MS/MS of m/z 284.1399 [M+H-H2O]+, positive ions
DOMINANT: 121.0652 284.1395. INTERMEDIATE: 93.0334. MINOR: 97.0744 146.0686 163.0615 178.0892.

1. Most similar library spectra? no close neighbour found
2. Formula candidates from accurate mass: C9H19N9OS (-0.5 ppm), C10H25Cl2N5O (-1.4 ppm), C16H19N3O3 (+1.8 ppm), C11H20ClN7O (+4.7 ppm); 31 CHNOPSFCl formulas within 10 ppm
3. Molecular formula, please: C16H19N3O3
4. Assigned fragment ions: 121.0652 C8H9O+, 93.0334 C6H5O+
5. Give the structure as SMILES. O=C(NC1C2CCC(C2)C1C(=O)O)c1ccnc(C2CC2)n1
6. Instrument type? Bruker timsTOF Pro 2
7. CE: 20 eV
8. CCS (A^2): 167.5
